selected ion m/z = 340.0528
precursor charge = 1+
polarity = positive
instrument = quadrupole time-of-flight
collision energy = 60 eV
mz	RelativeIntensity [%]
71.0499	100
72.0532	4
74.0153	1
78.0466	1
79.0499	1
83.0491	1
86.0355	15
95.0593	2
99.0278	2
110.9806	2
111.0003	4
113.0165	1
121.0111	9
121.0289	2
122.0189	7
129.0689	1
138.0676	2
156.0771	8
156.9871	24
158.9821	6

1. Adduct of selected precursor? [M+H]+
2. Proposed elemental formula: C14H14ClN3O3S
3. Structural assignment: O=C(CSc1ccccc1Cl)Nc1nnc(C2CCCO2)o1
